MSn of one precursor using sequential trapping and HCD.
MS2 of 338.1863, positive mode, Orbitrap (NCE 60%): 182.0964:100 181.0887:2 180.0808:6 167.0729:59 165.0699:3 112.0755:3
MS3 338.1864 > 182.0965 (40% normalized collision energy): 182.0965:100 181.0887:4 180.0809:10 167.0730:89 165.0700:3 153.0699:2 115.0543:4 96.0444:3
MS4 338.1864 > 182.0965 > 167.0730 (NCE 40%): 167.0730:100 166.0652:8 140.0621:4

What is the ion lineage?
C20H24N3O2+ -(C7H12N2O2)-> C13H12N+ -(CH3)-> C12H9N+
1. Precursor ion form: [M+H]+
2. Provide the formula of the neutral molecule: C20H23N3O2
3. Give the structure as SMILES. C1(=O)CCC(C)(C(=O)NC(C)c2ccc(-c3cccnc3)cc2)CN1
